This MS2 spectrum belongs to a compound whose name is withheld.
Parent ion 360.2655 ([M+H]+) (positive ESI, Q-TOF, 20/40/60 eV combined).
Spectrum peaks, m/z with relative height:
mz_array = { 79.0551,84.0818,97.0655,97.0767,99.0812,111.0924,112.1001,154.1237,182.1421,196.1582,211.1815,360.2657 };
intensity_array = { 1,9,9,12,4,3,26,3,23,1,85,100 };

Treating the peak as [M+H]+ leaves a neutral of 360.2655 - 1.0073 = 359.2582 Da.
14 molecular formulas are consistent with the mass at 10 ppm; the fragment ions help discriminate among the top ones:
C18H34FN3O3 -0.5 ppm, 100%
C14H33N9S +0.7 ppm, 29%
C21H33N3O2 +2.6 ppm, 100%
C18H37N3O2S -6.7 ppm, 100%
C14H30FN9O +6.9 ppm, 100%
Coverage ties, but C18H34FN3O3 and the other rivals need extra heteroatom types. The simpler C21H33N3O2 is right (+2.6 ppm; RDBE 7).
Given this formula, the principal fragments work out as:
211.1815 C12H23N2O+, loss of C9H11NO
182.1421 C10H18N2O+, loss of C11H16NO
112.1001 C6H12N2+, loss of C15H22NO2
97.0767 C5H9N2+, loss of C16H25NO2
97.0655 C6H9O+, loss of C15H25N3O
Q: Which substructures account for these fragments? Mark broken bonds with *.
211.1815 *C(C)N1CCN(CC2CCOCC2)CC1
182.1421 *N1CCN(CC2CCOCC2)CC1
112.1001 *C(C)N1CCN(*)CC1
97.0767 *CN1CCN(*)CC1
Pretty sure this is CCc1ccccc1NC(=O)C(C)N1CCN(CC2CCOCC2)CC1 - formula checks out as C21H33N3O2.
